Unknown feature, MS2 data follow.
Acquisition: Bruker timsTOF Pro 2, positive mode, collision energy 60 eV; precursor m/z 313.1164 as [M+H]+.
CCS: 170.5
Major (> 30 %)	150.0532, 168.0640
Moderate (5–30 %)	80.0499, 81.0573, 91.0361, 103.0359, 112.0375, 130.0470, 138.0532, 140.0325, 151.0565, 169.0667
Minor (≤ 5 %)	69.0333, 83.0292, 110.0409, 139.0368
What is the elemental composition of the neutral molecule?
C15H15F3N2O2
Detected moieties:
alcohol, tertiary amine, benzene ring, pyrrolidine, trifluoromethyl
Structure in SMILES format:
FC(F)(F)C1(O)CCN(Cc2cc(-c3ccccc3)on2)C1
Record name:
1-[(5-phenyl-1,2-oxazol-3-yl)methyl]-3-(trifluoromethyl)pyrrolidin-3-ol
